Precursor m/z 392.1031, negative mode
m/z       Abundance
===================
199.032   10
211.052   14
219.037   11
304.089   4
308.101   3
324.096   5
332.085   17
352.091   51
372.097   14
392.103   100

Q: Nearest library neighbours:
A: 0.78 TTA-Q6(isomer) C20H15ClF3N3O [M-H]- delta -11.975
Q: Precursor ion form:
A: [M-H]-
Q: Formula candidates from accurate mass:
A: C19H15F4N3O2 (+0.9 ppm), C16H25ClFN3OS2 (-2.0 ppm), C11H23Cl2F2N7S (+5.9 ppm), C12H20F5N5S2 (+6.0 ppm), C12H20F4N3O5P (+6.9 ppm); 149 CHNOPSFCl formulas within 10 ppm
Q: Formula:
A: C19H15F4N3O2
Q: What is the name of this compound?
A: 1-(4-methylphenyl)-5-oxo-N-[2,2,2-trifluoro-1-(4-fluorophenyl)ethyl]-2,5-dihydro-1H-pyrazole-3-carboxamide
Q: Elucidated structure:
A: Cc1ccc(-n2[nH]c(C(=O)NC(c3ccc(F)cc3)C(F)(F)F)cc2=O)cc1
Q: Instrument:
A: Bruker timsTOF Pro 2
Q: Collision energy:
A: 20 eV
Q: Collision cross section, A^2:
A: 192.6
